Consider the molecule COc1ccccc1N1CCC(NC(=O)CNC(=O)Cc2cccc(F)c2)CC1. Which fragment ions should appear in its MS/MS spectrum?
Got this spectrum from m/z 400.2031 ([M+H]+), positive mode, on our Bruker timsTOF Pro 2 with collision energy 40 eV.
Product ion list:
109.045	3
121.053	4
134.061	2
135.068	2
136.076	30
141.103	2
148.077	2
162.092	16
166.067	3
174.092	4
175.100	4
188.108	4
190.123	100
193.078	7
207.150	3
264.172	11
277.135	4
400.203	5
